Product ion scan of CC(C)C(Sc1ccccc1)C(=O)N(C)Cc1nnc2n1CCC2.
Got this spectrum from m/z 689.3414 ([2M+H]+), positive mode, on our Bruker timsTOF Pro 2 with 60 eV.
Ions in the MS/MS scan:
110.0712 ... 0.070 C5H8N3+
110.0735 ... 0.240
145.0625 ... 0.098
153.1128 ... 1.000 C7H13N4+
153.1169 ... 0.481
165.0769 ... 0.063 C7H9N4O+
173.0740 ... 0.101
CCS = 258.3
